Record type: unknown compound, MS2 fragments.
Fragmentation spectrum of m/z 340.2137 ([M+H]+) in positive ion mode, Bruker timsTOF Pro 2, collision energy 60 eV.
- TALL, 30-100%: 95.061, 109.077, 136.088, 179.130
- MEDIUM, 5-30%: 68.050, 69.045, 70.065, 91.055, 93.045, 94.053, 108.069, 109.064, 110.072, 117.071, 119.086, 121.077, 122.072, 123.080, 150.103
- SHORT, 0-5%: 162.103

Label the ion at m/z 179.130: C9H15N4+
Suggest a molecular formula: C19H25N5O
Output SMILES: Cc1ccc(CCNC(=O)N2CCN(c3ccnc(C)n3)CC2)cc1
